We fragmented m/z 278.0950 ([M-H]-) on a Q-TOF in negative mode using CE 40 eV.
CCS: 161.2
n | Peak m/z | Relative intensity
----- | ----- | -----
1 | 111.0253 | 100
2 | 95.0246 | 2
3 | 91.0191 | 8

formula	C13H14FN3O3
fragments	111.0253 C6H4FO-, 91.0191 C6H3O-
smiles	N(C(=O)C(C)Oc1ccccc1F)c1nonc1CC
